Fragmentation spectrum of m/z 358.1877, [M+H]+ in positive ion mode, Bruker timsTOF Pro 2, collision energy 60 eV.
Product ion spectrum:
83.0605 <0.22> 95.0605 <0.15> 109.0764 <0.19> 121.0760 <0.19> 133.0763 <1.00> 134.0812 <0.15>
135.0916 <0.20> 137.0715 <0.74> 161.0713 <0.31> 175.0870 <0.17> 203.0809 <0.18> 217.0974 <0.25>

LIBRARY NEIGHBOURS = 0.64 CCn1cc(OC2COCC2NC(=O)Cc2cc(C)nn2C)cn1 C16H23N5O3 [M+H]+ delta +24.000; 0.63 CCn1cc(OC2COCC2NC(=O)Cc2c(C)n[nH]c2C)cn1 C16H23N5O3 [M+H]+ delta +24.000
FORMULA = C18H23N5O3
SMILES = COc1ccc(N(C)C(=O)C2CCC(=O)N(C)C2c2nccn2C)cn1
